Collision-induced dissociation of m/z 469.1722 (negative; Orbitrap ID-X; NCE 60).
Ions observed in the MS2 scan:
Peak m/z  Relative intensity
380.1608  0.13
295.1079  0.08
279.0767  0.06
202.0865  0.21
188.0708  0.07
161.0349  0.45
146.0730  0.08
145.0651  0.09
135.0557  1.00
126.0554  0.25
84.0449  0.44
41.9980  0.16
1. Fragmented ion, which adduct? [M+HCOO]-
2. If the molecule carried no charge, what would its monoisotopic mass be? 424.1747
3. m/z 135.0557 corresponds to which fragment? C7H7N2O-
4. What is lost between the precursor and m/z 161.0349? C15H20N2O5
5. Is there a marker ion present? 41.9980 = cyanate
6. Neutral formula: C22H24N4O5
7. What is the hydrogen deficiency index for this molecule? 13
8. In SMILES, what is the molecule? C1(=O)CCC(C(=O)Nc2cccc(C(=O)NC(N)=O)c2)C(c2ccc(OC)cc2)N1C
